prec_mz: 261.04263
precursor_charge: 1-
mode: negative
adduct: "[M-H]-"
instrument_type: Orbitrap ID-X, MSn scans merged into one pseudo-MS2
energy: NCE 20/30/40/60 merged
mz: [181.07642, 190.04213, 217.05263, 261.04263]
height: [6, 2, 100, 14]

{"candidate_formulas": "C8H11ClF4N2O (+1.2 ppm), C7H11F4N2O2P (+1.8 ppm), C13H11ClN2O2 (-3.8 ppm); 21 CHNOPSFCl formulas within 5 ppm", "formula": "C13H11ClN2O2", "precursor_ion": "C13H10ClN2O2-", "fragments": "217.05263 C12H10ClN2-; 181.07642 C12H9N2-", "smiles": "Cc1c(Cl)cccc1Nc1ncccc1C(=O)O", "name": "Clonixin"}
